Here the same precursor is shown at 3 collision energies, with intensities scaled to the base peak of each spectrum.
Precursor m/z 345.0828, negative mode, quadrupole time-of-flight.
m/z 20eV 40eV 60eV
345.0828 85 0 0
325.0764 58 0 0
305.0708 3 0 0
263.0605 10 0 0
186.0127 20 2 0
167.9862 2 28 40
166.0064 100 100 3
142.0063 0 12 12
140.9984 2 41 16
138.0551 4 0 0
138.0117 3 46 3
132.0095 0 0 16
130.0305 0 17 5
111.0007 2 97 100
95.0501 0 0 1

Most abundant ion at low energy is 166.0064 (C8H5ClNO-); at high energy it is 111.0007 (C6H4Cl-).
What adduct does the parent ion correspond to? [M-H]-. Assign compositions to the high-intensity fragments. 325.0764 C15H15ClFN2O3-, 186.0127 C8H6ClFNO-, 167.9862 C7H3ClNO2-, 166.0064 C8H5ClNO-, 142.0063 C6H5ClNO-, 138.0117 C7H5ClN-, 132.0095 C7H2NO2-, 111.0007 C6H4Cl-. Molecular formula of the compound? C15H17ClF2N2O3. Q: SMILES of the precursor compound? O=C(CC1CCCC(=O)N1)Nc1ccc(Cl)cc1OCC(F)F. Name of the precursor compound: N-[4-chloro-2-(2,2-difluoroethoxy)phenyl]-2-(6-oxopiperidin-2-yl)acetamide.
